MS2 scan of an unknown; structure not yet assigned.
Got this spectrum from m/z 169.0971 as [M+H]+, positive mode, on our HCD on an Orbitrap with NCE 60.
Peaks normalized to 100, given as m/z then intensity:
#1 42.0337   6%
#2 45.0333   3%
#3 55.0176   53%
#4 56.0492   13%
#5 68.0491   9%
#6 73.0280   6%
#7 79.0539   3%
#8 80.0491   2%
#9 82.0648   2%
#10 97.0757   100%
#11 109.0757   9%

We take [M+H]+, so the intact neutral weighs 169.0971 - 1.0073 = 168.0898 Da.
Unique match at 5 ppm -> C8H12N2O2 (-0.3 ppm, RDBE = 4)
What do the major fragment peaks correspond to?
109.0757 C6H9N2+, loss of acetic acid (C2H4O2)
97.0757 C5H9N2+, loss of C3H4O2
73.0280 C3H5O2+, loss of C5H8N2
55.0176 C3H3O+, loss of C5H10N2O
Annotated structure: 3-(3,5-dimethyl-1H-pyrazol-1-yl)propanoic acid (C8H12N2O2), Cc1cc(C)n(CCC(=O)O)n1
